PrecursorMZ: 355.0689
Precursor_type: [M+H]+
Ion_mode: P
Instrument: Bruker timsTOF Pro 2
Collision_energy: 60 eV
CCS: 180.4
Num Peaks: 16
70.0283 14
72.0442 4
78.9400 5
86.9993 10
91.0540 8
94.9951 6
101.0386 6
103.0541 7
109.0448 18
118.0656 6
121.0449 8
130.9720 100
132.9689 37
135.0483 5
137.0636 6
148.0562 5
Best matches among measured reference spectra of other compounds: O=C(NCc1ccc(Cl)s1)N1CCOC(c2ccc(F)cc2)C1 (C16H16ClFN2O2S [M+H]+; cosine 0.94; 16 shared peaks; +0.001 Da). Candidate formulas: C17H6N8O2 (+0.7 ppm), C24H12ClF (+1.3 ppm), C13H15Cl2F3N4 (-2.7 ppm), C16H16ClFN2O2S (+3.2 ppm); 146 CHNOPSFCl formulas within 10 ppm. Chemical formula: C16H16ClFN2O2S. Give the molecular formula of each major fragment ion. 130.9720 C5H4ClS+; 109.0448 C7H6F+; 70.0283 C3H4NO+. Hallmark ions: 109.0448 = fluorobenzyl; 91.0540 = benzyl/tropylium. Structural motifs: urea, benzene ring, morpholine, thiophene, aryl fluoride, aryl chloride. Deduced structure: O=C(NCc1ccc(Cl)s1)N1CCOC(c2ccccc2F)C1.
